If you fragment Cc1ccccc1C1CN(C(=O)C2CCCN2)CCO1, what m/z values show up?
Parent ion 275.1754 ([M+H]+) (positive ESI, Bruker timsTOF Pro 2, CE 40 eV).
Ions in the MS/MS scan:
70.065:100 117.070:5 119.085:4 133.089:4 134.096:3 178.123:19
CCS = 161.8
